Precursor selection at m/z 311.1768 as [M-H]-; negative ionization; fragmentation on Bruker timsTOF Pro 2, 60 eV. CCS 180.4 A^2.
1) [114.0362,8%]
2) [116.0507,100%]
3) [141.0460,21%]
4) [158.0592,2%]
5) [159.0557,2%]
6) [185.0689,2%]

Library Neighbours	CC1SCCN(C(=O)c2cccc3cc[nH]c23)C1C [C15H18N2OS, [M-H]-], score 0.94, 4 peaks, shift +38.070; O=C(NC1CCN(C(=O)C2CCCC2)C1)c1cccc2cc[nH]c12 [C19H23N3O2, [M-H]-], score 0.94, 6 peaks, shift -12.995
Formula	C19H24N2O2
Fragments	141.0460 C9H5N2-, 116.0507 C8H6N-, 114.0362 C8H4N-
Smiles	C1CCCC2(C1)CC(NC(=O)c1cccc3cc[nH]c13)CCO2
